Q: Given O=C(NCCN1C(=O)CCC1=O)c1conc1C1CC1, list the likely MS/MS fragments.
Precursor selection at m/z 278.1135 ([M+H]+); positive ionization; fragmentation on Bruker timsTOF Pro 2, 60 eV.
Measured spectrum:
68.015:100[C3H2NO+] 78.035:10[C5H4N+] 79.043:3[C5H5N+] 80.051:25[C5H6N+] 95.060:3[C5H7N2+] 96.008:4[C4H2NO2+] 98.062:4[C5H8NO+] 108.045:10[C6H6NO+] 126.056:7[C6H8NO2+] 136.052:4[C6H6N3O+]
